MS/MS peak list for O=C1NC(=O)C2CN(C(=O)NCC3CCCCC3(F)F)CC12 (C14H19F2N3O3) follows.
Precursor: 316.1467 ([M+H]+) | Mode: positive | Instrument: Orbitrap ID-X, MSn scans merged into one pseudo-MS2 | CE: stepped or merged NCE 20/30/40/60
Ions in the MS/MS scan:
41.039 18
44.013 6
56.013 10
68.049 18
69.033 25
91.054 9
93.070 22
96.044 26
112.039 16
113.076 13
167.045 100
184.072 35
196.072 51
296.140 68
316.146 18
